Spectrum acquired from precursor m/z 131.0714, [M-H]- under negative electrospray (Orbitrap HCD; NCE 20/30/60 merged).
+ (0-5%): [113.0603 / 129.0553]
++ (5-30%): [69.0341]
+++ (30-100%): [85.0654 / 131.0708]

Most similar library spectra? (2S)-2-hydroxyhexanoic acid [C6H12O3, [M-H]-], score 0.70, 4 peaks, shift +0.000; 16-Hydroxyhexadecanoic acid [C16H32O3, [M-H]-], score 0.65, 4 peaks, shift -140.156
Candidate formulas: C6H12O3 (+0.2 ppm)
Which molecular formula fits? C6H12O3
Precursor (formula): C6H11O3-
Annotate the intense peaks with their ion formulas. 113.0603 C6H9O2-; 85.0654 C5H9O-; 69.0341 C4H5O-
Mass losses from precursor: H2O (water) to 113.0603, CH2O2 (formic acid (or H2O + CO)) to 85.0654
Is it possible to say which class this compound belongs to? Fatty Acyls / Fatty acids and conjugates
Structure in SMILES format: CC(C)CC(O)C(=O)O
Identity: (R)-2-Hydroxy-4-methylpentanoic acid
Natural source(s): Homo sapiens, Annona muricata
